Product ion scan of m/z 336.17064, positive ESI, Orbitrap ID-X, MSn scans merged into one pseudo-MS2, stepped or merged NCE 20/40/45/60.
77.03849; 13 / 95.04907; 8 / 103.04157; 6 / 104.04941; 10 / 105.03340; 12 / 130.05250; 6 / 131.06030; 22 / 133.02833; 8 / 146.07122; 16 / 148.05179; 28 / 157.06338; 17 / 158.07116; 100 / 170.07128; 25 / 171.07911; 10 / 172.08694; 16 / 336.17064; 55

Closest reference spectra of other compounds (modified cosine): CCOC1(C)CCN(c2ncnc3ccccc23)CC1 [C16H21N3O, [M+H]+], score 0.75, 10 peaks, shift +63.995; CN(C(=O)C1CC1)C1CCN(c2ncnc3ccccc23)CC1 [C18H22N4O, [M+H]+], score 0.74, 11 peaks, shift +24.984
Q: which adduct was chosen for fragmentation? [M+H]+
Calc. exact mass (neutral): 335.1634
Formula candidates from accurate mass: C20H21N3O2 (0.0 ppm), C11H23FN7O2P (-0.4 ppm), C13H26F4NO2P (-1.1 ppm), C10H19F2N9O2 (+1.2 ppm), C12H25N5O4S (+1.9 ppm); 19 CHNOPSFCl formulas within 5 ppm
Formula: C20H21N3O2
Precursor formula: C20H22N3O2+
Interpreted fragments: 172.08694 C10H10N3+, 170.07128 C10H8N3+, 158.07116 C9H8N3+, 157.06338 C9H7N3+, 148.05179 C9H8O2+, 146.07122 C8H8N3+, 131.06030 C8H7N2+, 77.03849 C6H5+
Notable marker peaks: 77.03849 = phenyl
Moieties: methoxy, benzene ring, pyrrolidine, pyrimidine
What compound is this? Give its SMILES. COc1cccc(C2CCN(c3ncnc4ccccc34)C2)c1OC
